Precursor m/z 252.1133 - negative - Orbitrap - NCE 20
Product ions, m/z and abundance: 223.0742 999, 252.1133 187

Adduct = [M-H]-
Formula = C15H15N3O
Rdbe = 10
Class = Benzoquinolines
Smiles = CCOc1ccc2nc3cc(N)ccc3c(N)c2c1
Name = Ethacridine
